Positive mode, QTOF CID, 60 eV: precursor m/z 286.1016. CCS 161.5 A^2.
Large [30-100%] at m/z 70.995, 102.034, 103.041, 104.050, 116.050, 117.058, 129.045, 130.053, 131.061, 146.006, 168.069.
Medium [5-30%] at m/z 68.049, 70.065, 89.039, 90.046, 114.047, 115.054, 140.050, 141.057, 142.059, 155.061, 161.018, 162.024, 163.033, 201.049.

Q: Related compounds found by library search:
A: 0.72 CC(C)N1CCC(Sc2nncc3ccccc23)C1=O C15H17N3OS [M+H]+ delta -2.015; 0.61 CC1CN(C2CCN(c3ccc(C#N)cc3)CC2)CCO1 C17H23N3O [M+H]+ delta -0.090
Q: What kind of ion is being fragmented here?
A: [M+H]+
Q: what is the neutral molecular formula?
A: C15H15N3OS
Q: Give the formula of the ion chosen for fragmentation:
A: C15H16N3OS+
Q: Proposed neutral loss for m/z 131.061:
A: C7H9NOS
Q: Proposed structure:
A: O=C1C(Sc2nncc3ccccc23)CCN1C1CC1
Q: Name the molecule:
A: 1-cyclopropyl-3-(phthalazin-1-ylsulfanyl)pyrrolidin-2-one
